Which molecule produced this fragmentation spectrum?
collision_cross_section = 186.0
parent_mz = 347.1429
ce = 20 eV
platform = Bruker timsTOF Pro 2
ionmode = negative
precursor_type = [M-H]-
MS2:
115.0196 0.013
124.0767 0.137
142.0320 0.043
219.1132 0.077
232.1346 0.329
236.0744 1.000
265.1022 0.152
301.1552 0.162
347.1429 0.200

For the [M-H]- case the neutral comes to 347.1429 + 1.0073 = 348.1502 Da.
formula_candidates=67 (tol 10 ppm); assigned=C18H24N2O3S; error=-1.7 ppm; rdbe=8
Fragment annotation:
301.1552 C17H21N2O3-, loss of CH2S
265.1022 C13H17N2O2S-, loss of C5H6O
236.0744 C12H14NO2S-, loss of C6H9NO
219.1132 C12H15N2O2-, loss of C6H8OS
142.0320 C6H8NOS-, loss of C12H15NO2
124.0767 C7H10NO-, loss of C11H13NO2S
Likely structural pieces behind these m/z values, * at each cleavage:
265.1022 *N1CSCC1C(=O)NCCc1ccc(OC)cc1
236.0744 *SCC(*)C(=O)NCCc1ccc(OC)cc1
142.0320 *SCN(*)C(=O)C1CCC1
Best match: C1(C(=O)N2CSCC2C(=O)NCCc2ccc(OC)cc2)CCC1 [C18H24N2O3S]
